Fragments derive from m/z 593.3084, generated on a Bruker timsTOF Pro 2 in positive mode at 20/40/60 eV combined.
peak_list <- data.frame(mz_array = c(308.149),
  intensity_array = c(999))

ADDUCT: [2M+Na]+
FORMULA: C15H19N5O
FRAGMENTS: 308.149 C15H19N5NaO+
